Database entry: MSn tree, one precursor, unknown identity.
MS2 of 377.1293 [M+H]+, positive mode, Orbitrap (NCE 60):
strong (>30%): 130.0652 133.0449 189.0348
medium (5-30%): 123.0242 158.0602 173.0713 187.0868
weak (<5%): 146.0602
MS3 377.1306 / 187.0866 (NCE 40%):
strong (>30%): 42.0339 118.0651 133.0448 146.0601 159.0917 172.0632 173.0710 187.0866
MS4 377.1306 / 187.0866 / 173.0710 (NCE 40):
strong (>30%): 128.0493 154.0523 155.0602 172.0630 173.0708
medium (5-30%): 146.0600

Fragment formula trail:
C22H18FN2O3+, minus C11H7FO2 gives C11H11N2O+, minus CH2 gives C10H9N2O+
{"formula": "C22H17FN2O3", "smiles": "CN(Cc1cc(=O)[nH]c2ccccc12)C(=O)c1ccc(-c2ccc(F)cc2)o1"}
